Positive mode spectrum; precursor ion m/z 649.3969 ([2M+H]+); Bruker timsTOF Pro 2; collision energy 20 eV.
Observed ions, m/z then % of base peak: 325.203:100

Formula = C19H24N4O
Fragments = 325.203 C19H25N4O+
